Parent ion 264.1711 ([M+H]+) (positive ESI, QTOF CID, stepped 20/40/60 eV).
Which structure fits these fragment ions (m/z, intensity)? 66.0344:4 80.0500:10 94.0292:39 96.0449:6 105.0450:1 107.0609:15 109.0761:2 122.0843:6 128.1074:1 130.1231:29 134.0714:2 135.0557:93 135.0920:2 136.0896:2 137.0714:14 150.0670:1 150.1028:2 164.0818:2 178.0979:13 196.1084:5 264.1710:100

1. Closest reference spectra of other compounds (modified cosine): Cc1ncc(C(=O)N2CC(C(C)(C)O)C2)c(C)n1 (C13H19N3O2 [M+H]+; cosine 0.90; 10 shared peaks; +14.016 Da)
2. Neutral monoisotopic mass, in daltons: 263.1634
3. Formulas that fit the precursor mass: C14H21N3O2 (+1.7 ppm), C9H22ClN7 (+4.9 ppm), C13H26ClNO2 (-5.3 ppm); 7 CHNOPSFCl formulas within 10 ppm
4. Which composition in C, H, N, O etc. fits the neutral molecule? C14H21N3O2
5. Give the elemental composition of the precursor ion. C14H22N3O2+
6. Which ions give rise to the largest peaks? 135.0557 C7H7N2O+; 130.1231 C7H16NO+; 107.0609 C6H7N2+
7. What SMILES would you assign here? C(=O)(c1cnc(C)nc1C)N1CCOCC1(C)CC
